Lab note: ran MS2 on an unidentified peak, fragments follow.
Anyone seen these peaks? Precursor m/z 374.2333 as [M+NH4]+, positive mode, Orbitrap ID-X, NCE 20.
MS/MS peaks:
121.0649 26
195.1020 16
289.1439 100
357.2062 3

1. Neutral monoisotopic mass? 356.1988
2. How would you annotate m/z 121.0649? C8H9O+
3. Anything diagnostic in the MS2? 121.0649 = methoxybenzyl
4. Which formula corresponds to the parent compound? C22H28O4
5. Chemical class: Phenylpropanoids and polyketides / Stilbenes
6. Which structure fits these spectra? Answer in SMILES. O(C)c1cc(CCc2ccc(OCC=C(C)C)cc2)cc(OC)c1OC
